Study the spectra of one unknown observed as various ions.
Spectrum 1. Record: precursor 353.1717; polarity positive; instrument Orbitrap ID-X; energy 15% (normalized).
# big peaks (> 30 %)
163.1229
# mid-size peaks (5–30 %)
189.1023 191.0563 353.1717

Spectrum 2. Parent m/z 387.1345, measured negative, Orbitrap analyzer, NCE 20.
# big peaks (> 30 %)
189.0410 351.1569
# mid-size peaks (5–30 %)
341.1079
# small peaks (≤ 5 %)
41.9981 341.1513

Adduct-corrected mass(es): 352.1644 from 353.1717 as [M+H]+; 352.1651 from 387.1345 as [M+Cl]-.
Which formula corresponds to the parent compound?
C18H20N6O2
Main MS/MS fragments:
from the [M+H]+ precursor, 191.0563 C8H7N4O2+; 189.1023 C11H13N2O+; 163.1229 C10H15N2+
SMILES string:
O=C(NCc1nc(-c2ccco2)n[nH]1)N1CCC(c2ccccn2)CC1
